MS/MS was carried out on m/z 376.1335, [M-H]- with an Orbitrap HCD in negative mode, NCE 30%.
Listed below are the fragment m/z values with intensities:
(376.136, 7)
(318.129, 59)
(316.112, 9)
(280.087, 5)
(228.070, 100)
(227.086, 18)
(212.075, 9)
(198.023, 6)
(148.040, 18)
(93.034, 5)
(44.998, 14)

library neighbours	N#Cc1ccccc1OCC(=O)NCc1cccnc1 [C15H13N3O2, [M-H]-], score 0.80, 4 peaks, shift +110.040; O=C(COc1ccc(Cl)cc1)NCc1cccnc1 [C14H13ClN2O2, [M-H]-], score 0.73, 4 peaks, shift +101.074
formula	C18H23N3O4S
rdbe	9
smiles	CCC(C)NS(=O)(=O)c1ccc(OCC(=O)NCc2ccncc2)cc1
name	2-[4-(butan-2-ylsulfamoyl)phenoxy]-N-(pyridin-4-ylmethyl)acetamide
